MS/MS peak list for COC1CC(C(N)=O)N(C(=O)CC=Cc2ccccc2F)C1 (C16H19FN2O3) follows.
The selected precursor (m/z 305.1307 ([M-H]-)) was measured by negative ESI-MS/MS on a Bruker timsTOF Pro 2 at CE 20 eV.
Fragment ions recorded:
strong (>30%): 305.131 [C16H18FN2O3-] 161.040 [C10H6FO-] 143.082 [C6H11N2O2-] 135.061 [C9H8F-] 111.056 [C5H7N2O-]
medium (5-30%): 285.125 [C16H17N2O3-] 169.062 [C7H9N2O3-] 115.054 [C9H7-]
Collision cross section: 178.1
